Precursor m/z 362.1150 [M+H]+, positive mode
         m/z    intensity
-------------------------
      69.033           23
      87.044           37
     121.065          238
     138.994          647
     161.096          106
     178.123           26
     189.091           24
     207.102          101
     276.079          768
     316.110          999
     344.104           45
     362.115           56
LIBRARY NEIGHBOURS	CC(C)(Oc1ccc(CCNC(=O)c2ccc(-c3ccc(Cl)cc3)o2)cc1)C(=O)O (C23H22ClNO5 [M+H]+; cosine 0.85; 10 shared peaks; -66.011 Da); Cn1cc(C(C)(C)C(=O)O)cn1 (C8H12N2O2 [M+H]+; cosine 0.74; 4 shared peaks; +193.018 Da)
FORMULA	C19H20ClNO4
FRAGMENTS	316.110 C18H19ClNO2+, 276.079 C15H15ClNO2+, 161.096 C11H13O+, 138.994 C7H4ClO+, 121.065 C8H9O+
RDBE	10
CLASS	Phenoxyacetic acid derivatives
SMILES	CC(C)(Oc1ccc(CCNC(=O)c2ccc(Cl)cc2)cc1)C(=O)O
NAME	bezafibrate
INSTRUMENT	Orbitrap ID-X
COLLISION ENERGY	NCE 20
